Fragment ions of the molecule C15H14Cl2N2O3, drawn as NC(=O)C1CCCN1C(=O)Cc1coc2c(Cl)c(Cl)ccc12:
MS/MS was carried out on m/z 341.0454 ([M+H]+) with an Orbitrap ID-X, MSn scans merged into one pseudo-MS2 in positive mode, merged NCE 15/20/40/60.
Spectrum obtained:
70.0650 (100) "C4H8N+",
109.0761 (3) "C6H9N2+",
136.0075 (4) "C8H5Cl+",
170.9764 (3) "C8H5Cl2+",
198.9714 (14) "C9H5Cl2O+",
226.9664 (3) "C10H5Cl2O2+",
296.0243 (39) "C14H12Cl2NO2+",
324.0193 (7) "C15H12Cl2NO3+"
